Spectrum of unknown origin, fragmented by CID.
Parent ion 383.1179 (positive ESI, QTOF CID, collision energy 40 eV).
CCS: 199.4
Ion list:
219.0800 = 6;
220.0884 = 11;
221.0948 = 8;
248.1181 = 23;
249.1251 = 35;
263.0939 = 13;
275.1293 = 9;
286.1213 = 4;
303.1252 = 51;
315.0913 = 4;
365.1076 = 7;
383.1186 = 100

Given [M+H]+, one obtains M = 383.1179 - 1.0073 = 382.1106 Da.
152 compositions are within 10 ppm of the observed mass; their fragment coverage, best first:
C14H21F2N2O6P +0.2 ppm, 100%
C10H20FN8O3PS +1.4 ppm, 100%
C19H18N4O3S +1.7 ppm, 100%
C10H19ClN8O6 -2.6 ppm, 100%
C17H23N2O4PS -2.6 ppm, 100%
Fragment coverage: C19H18N4O3S equals C10H19ClN8O6. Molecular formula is C19H18N4O3S (+1.7 ppm, RDBE 13).
Fragment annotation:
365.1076 C19H17N4O2S+, loss of water (H2O)
315.0913 C15H15N4O2S+, loss of C4H4O
303.1252 C18H15N4O+, loss of CH4O2S
275.1293 C17H15N4+, loss of C2H4O3S
263.0939 C15H11N4O+, loss of C4H8O2S
220.0884 C14H10N3+, loss of C5H9NO3S
Substructures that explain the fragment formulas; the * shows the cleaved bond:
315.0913 *N(*)c1cccc(Nc2ncnc3ccc(S(C)(=O)=O)cc23)c1
303.1252 *c1ccc2ncnc(Nc3cccc(N4CCCC4=O)c3)c2c1
220.0884 *c1cccc(Nc2ncnc3ccc(*)cc23)c1
Hit: 1-{3-[(6-methanesulfonylquinazolin-4-yl)amino]phenyl}pyrrolidin-2-one, C19H18N4O3S, CS(=O)(=O)c1ccc2ncnc(Nc3cccc(N4CCCC4=O)c3)c2c1
